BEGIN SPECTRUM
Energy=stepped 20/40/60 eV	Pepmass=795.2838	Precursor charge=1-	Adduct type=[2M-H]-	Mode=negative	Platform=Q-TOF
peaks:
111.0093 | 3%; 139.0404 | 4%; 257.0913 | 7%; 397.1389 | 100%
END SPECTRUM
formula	C19H21F3N2O4
precursor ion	C38H41F6N4O8-
fragments	257.0913 C12H12F3N2O-, 139.0404 C7H7O3-
smiles	O=C(CC1(C(=O)O)CCC1)N1CCN(C(=O)c2ccc(C(F)(F)F)cc2)CC1
name	1-(2-oxo-2-{4-[4-(trifluoromethyl)benzoyl]piperazin-1-yl}ethyl)cyclobutane-1-carboxylic acid
